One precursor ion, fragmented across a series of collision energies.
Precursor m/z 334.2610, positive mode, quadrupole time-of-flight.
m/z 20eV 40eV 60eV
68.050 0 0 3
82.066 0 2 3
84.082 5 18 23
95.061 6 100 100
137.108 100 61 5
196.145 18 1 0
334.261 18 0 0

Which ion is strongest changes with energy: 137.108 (C8H13N2+) at the low end, 95.061 (C5H7N2+) at the high end.
{"adduct": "[M+H]+", "fragments": "196.145 C10H18N3O+; 137.108 C8H13N2+; 95.061 C5H7N2+; 84.082 C5H10N+", "formula": "C18H31N5O", "smiles": "Cc1nn(C(C)C)cc1CN1CCN(C(=O)C2CCCN2C)CC1"}
